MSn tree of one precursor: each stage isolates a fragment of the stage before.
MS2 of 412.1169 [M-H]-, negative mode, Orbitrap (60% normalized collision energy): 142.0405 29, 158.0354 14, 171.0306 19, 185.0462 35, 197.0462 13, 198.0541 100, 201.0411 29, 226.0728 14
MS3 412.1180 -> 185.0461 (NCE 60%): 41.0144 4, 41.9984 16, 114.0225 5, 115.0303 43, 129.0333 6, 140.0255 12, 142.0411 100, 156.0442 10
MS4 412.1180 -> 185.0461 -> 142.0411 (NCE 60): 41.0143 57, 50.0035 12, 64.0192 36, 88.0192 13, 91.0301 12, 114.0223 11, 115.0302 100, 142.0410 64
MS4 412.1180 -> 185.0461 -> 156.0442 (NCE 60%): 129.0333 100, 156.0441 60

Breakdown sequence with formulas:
C20H19ClN5O3- -(C11H14ClNO2)-> C9H5N4O- -(CHNO)-> C8H4N3-
C20H19ClN5O3- -(C11H14ClNO2)-> C9H5N4O- -(CHO)-> C8H4N4-
Q: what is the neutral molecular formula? C20H20ClN5O3
Structure, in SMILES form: CC(c1ccccc1Cl)N1CCN(c2cc3nc[nH]c(=O)c3cc2[N+](=O)[O-])CC1
